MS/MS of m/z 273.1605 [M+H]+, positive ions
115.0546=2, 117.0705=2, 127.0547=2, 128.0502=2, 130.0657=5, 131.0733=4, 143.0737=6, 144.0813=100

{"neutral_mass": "272.1525", "candidate_formulas": "C9H20N8S (+0.2 ppm), C13H21FN2O3 (-1.5 ppm), C16H20N2O2 (+2.7 ppm), C10H22F2N2O4 (-5.7 ppm), C13H24N2O2S (-9.6 ppm); 14 CHNOPSFCl formulas within 10 ppm", "formula": "C16H20N2O2", "groups": "amide, benzene ring, indole, morpholine", "smiles": "C1CN(C(=O)Cn2c(C)cc3ccccc32)CC(C)O1", "instrument": "Bruker timsTOF Pro 2", "collision_energy": "40 eV", "ccs": "163.3"}
